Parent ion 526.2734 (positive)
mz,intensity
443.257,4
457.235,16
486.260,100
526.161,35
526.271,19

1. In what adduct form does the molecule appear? [M+H]+
2. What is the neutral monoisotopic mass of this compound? 525.2664
3. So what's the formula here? C27H33F2N7O2
4. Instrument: Orbitrap ID-X
5. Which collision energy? NCE 20
